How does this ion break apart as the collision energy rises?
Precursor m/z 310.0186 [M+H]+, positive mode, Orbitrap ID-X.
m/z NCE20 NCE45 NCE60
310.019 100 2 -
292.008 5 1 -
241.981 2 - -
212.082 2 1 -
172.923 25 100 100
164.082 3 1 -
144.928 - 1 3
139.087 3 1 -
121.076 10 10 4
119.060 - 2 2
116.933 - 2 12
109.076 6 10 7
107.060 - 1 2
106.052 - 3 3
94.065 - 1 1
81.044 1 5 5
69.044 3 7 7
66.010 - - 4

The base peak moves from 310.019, C12H13BrN3O2+, at the lowest energy to 172.923, C5H2BrO2+, at the highest.
Formula	C12H12BrN3O2
Smiles	O=C(c1ccc(Br)o1)N1CC(Cn2ccnc2)C1
Name	1-{[1-(5-bromofuran-2-carbonyl)azetidin-3-yl]methyl}-1H-imidazole
